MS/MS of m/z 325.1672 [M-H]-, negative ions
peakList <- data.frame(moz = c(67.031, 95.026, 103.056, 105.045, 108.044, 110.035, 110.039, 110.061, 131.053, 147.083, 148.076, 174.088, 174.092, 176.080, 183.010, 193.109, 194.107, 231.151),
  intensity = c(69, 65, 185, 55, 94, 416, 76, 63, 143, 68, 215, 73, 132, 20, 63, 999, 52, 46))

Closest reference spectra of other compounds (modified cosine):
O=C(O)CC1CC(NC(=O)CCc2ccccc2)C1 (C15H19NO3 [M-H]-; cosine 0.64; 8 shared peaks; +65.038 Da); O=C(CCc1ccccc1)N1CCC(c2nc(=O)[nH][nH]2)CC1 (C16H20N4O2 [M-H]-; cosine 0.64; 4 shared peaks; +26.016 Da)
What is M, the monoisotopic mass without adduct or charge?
326.1743
Suggest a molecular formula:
C18H22N4O2
Annotate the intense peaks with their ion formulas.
193.109 C9H13N4O-, 148.076 C9H10NO-, 110.035 C4H4N3O-
Which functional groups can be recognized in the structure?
amide, benzene ring, piperidine, pyrazole
Structure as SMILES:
O=C(CCc1ccccc1)NC1CCN(C(=O)c2cc[nH]n2)CC1
Instrument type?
Bruker timsTOF Pro 2
Collision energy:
60 eV
Collision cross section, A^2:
176.3
